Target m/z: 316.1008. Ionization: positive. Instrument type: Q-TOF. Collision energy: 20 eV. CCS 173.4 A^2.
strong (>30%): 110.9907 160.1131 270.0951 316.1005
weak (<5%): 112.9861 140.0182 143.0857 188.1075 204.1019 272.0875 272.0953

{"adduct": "[M+H]+", "neutral_mass": "315.0929", "precursor_ion": "C17H18NO3S+", "fragments": "270.0951 C16H16NOS+; 160.1131 C11H14N+; 140.0182 C6H6NOS+; 110.9907 C5H3OS+", "neutral_losses": "CH2O2 (formic acid (or H2O + CO)) to 270.0951", "formula": "C17H17NO3S", "rdbe": "10", "groups": "carboxylic acid; amide; benzene ring; piperidine; thiophene", "smiles": "O=C(c1ccsc1)N1CCC(C(=O)O)(c2ccccc2)CC1"}
